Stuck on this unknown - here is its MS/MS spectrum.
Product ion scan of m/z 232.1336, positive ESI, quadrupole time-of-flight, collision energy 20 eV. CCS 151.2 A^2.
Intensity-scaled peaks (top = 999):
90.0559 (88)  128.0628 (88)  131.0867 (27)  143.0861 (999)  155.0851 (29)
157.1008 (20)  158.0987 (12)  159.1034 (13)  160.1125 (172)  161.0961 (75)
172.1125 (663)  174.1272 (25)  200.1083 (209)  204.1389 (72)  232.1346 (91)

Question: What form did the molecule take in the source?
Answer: [M+H-CH3OH]+
Question: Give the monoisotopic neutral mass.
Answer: 263.1521
Question: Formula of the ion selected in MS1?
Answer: C14H18NO2+
Question: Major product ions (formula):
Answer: 204.1389 C13H18NO+; 200.1083 C13H14NO+; 172.1125 C12H14N+; 160.1125 C11H14N+; 143.0861 C11H11+; 128.0628 C10H8+; 90.0559 C3H8NO2+
Question: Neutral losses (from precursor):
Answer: CO (carbon monoxide) to 204.1389, CH4O (methanol) to 200.1083
Question: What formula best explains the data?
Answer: C15H21NO3
Question: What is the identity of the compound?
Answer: 2,2-dimethoxy-N-(2-methyl-1,2,3,4-tetrahydronaphthalen-1-yl)acetamide
Question: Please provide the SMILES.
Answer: COC(OC)C(=O)NC1c2ccccc2CCC1C
